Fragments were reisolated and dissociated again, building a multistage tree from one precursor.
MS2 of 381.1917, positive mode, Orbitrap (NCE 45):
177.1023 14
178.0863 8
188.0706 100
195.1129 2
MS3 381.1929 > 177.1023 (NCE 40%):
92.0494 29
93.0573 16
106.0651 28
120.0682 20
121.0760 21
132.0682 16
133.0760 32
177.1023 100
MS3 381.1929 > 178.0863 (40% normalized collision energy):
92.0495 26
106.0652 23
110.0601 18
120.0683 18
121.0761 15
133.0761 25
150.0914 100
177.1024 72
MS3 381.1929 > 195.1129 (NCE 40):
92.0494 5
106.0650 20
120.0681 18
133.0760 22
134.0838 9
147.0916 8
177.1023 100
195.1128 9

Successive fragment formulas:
C21H25N4O3+ -(C11H12N2O2)-> C10H13N2O+
- Which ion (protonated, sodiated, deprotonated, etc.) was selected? [M+H]+
- What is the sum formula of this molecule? C21H24N4O3
- Can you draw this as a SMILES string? CC1(C)C(=O)Nc2cc(C(=O)NCc3cccc(N4CCOCC4)n3)ccc21
